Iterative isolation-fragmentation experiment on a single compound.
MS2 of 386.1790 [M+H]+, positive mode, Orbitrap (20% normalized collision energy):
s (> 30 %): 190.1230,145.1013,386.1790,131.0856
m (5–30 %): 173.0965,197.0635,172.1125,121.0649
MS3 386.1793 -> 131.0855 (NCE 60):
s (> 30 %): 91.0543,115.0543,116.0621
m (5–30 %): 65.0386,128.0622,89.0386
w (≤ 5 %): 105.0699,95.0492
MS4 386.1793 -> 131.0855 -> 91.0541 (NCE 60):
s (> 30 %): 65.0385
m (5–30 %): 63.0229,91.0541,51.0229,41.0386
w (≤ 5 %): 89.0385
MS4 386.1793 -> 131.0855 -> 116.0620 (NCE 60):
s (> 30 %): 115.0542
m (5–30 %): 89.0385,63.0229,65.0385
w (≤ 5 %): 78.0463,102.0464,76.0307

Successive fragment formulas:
C22H28NO3S+ -(C12H17NO3S)-> C10H11+ -(C3H4)-> C7H7+
C22H28NO3S+ -(C12H17NO3S)-> C10H11+ -(CH3)-> C9H8+
1. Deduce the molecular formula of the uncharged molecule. C22H27NO3S
2. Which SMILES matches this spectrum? O=S(=O)(CC)c1ccc(C(C)NC(=O)C2(c3cccc(C)c3)CCC2)cc1
